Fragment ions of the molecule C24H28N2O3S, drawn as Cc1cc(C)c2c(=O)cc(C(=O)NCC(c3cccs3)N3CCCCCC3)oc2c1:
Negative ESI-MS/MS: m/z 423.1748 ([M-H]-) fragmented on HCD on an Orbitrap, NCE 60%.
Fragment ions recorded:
over 30%: 173.059 [C11H9O2-]
5 to 30%: 61.988 129.070 [C10H9-]
up to 5%: 171.044 [C11H7O2-] 172.052 [C11H8O2-]
